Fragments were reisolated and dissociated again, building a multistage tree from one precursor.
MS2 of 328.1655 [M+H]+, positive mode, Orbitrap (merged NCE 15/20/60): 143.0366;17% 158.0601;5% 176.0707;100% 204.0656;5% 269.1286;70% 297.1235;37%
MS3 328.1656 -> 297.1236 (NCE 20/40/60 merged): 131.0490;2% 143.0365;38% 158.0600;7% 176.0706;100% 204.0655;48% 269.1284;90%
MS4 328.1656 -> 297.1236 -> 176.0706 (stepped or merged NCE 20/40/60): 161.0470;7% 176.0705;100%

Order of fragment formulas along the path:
C18H22N3O3+ -(CH5N)-> C17H17N2O3+
{"formula": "C18H21N3O3", "smiles": "CNC(=O)C1(NC(=O)c2cc3ccccc3c(OC)n2)CCCC1"}
